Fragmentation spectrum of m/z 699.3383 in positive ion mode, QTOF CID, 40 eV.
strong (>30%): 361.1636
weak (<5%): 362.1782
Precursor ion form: [2M+Na]+. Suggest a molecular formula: C19H22N4O2. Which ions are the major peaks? 361.1636 C19H22N4NaO2+. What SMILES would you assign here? Cc1ccc2cc(C(=O)N3CCCC(N4CCNC4=O)C3)ccc2n1. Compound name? 1-[1-(2-methylquinoline-6-carbonyl)piperidin-3-yl]imidazolidin-2-one.
